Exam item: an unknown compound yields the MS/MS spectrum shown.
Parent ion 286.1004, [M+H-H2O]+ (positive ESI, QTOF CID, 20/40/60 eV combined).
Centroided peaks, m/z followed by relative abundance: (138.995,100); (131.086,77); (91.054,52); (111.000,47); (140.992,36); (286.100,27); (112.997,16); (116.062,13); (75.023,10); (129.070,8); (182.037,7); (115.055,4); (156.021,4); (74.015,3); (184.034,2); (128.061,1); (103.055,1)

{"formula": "C17H18ClNO2", "smiles": "CC(NC(=O)c1ccccc1Cl)C(O)Cc1ccccc1"}
